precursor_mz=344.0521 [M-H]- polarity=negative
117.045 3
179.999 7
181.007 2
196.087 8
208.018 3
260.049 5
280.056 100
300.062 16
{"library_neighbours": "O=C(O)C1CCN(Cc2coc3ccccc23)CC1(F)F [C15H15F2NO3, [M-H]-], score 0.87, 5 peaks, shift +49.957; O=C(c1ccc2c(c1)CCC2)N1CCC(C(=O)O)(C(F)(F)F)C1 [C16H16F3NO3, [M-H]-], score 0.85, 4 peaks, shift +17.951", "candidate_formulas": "C13H13F2N3O4S (-0.3 ppm), C12H15ClF3NO5 (+0.8 ppm), C15H11N3O7 (-0.9 ppm), C10H17ClF5NO2S (+1.5 ppm); 51 CHNOPSFCl formulas within 5 ppm", "formula": "C13H13F2N3O4S", "neutral_losses": "CO2 (carbon dioxide) to 300.062", "smiles": "O=C(O)C1CN(S(=O)(=O)c2c[nH]c3ncccc23)CCC1(F)F", "instrument": "Orbitrap ID-X", "collision_energy": "30% (normalized)"}
